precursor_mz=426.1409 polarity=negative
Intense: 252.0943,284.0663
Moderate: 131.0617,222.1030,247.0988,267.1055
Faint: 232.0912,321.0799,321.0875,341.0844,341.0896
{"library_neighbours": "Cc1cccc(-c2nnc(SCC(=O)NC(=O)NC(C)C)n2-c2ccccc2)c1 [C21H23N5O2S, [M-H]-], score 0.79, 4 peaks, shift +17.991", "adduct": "[M-H]-", "candidate_formulas": "C21H22FN5O2S (+0.8 ppm), C13H26FN7O4S2 (+2.4 ppm), C13H26F4N3O6P (-3.2 ppm), C20H22ClN7O2 (-9.8 ppm); 178 CHNOPSFCl formulas within 10 ppm", "formula": "C21H22FN5O2S", "groups": "amide; imide; urea; thioether; benzene ring; aryl fluoride", "smiles": "Cc1ccc(-n2c(SCC(=O)NC(=O)NC(C)C)nnc2-c2ccccc2F)cc1", "instrument": "Bruker timsTOF Pro 2", "collision_energy": "40 eV", "ccs": "201.6"}
